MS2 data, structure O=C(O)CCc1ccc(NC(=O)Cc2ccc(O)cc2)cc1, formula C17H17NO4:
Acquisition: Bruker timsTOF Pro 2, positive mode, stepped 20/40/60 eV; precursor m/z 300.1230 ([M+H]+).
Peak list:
Large (>30%): 106.0658 [C7H8N+] 107.0514 [C7H7O+] 240.1025 [C15H14NO2+]. Medium (5-30%): 77.0395 [C6H5+] 282.1129 [C17H16NO3+] 300.1235 [C17H18NO4+]. Small (<5%): 79.0550 [C6H7+] 120.0815 [C8H10N+] 148.0766 [C9H10NO+] 254.1177 [C16H16NO2+].
Collision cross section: 176.1
